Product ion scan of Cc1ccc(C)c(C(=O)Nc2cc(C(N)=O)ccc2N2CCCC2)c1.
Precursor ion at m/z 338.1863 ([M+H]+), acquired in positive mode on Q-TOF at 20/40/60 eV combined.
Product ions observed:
> 30 %: 133.065 [C9H9O+] / 105.070 [C8H9+]. 5–30 %: 338.187 [C20H24N3O2+] / 79.055 / 77.039 [C6H5+] / 103.055 [C8H7+] / 189.103 [C11H13N2O+].
